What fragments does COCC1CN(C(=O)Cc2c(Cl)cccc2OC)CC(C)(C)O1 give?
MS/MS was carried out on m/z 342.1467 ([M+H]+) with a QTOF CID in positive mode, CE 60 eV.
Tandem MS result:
125.0158 1.00 = C7H6Cl+
155.0265 0.15 = C8H8ClO+
89.0396 0.13 = C7H5+
91.0551 0.07 = C7H7+
99.0005 0.07 = C5H4Cl+
127.0319 0.06 = C7H8Cl+
84.0819 0.02 = C5H10N+
